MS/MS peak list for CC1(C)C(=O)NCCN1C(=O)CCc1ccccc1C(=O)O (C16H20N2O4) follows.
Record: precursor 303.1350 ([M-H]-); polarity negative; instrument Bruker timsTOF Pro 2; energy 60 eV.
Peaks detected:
**Dominant [> 30 %]** 103.055 [C8H7-] 111.056 [C5H7N2O-]
**Intermediate [5–30 %]** 77.039 [C6H5-] 93.045 [C5H5N2-] 98.061 [C5H8NO-] 107.061 [C6H7N2-] 109.076 [C6H9N2-] 127.086 [C6H11N2O-] 149.080
**Minor [≤ 5 %]** 125.073
Ion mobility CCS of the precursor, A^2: 172.0
